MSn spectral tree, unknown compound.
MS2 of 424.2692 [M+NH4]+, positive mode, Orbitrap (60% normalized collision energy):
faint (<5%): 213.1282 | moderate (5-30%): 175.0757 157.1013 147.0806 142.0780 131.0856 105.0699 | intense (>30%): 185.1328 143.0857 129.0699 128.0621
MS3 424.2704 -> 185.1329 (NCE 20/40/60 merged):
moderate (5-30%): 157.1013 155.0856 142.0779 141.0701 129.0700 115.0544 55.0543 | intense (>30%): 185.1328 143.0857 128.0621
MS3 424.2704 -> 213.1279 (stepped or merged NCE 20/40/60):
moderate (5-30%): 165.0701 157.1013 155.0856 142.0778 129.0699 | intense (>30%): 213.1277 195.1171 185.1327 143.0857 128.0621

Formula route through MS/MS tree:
C23H38NO6+ -(C9H21NO6)-> C14H17+
C23H38NO6+ -(C8H21NO5)-> C15H17O+
1. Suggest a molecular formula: C23H34O6
2. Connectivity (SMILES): C=C1C(=O)OC2CC(C)=C(C(C)CCCOC(C)=O)C(OC(=O)CC(C)CC)C12
